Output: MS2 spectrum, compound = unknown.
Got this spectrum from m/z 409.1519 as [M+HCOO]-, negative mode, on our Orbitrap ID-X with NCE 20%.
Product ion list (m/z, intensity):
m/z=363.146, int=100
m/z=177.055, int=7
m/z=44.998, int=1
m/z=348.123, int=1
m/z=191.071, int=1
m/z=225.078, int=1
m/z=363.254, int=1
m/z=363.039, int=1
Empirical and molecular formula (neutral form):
C20H20N4O3
Canonical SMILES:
COc1ccc2c(c1)CC(C(=O)NCc1ccnc(-n3ccnc3)c1)CO2
